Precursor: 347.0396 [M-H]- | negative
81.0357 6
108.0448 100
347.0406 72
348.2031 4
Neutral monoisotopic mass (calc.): 348.0473. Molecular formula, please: C16H17BrN2O2. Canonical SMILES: Cc1c(Br)cccc1CCNC(=O)c1ocnc1C1CC1. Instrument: Bruker timsTOF Pro 2. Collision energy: 20 eV. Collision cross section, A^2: 179.0.
